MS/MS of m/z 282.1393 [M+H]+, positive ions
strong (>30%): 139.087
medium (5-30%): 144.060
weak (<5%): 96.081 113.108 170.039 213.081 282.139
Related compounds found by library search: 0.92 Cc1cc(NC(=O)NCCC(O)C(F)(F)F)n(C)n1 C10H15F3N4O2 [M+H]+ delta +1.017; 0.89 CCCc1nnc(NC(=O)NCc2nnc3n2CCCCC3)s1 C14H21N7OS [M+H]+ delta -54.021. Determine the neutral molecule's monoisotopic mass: 281.1310. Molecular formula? C12H19N5OS. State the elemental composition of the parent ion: C12H20N5OS+. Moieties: tertiary amine, urea. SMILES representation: CC(C)c1nnc(NC(=O)NCCN2CC=CC2)s1. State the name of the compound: 1-[2-(2,5-dihydro-1H-pyrrol-1-yl)ethyl]-3-[5-(propan-2-yl)-1,3,4-thiadiazol-2-yl]urea. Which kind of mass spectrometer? Bruker timsTOF Pro 2. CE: 20 eV. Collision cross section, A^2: 167.6.
